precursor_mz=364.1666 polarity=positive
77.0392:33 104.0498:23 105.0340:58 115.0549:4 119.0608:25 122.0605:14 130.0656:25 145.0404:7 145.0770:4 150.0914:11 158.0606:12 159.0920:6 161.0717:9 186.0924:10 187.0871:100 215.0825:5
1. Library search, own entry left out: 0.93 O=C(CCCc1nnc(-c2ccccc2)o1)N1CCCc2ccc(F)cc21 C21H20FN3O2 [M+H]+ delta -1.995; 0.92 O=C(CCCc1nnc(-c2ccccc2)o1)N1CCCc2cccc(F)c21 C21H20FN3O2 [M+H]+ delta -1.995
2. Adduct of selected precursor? [M+H]+
3. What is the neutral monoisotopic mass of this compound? 363.1583
4. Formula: C21H21N3O3
5. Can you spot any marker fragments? 77.0392 = phenyl
6. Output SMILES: O=C(CCCc1nnc(-c2ccccc2)o1)N1CCCc2cccc(O)c21
7. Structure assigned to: 1-(8-hydroxy-1,2,3,4-tetrahydroquinolin-1-yl)-4-(5-phenyl-1,3,4-oxadiazol-2-yl)butan-1-one
8. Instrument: Bruker timsTOF Pro 2
9. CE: 60 eV
